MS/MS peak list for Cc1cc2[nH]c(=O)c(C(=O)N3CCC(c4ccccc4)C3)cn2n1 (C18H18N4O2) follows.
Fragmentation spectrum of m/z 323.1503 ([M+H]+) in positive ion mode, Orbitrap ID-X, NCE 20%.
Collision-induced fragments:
#m/z (Th)	Relative	Annotation
131.085	0.04	C10H11+
146.096	0.02	C10H12N+
148.112	1.00	C10H14N+
176.046	0.08	C8H6N3O2+
178.061	0.03	C8H8N3O2+
193.072	0.02	C8H9N4O2+
205.072	0.05	C9H9N4O2+
323.150	0.30	C18H19N4O2+
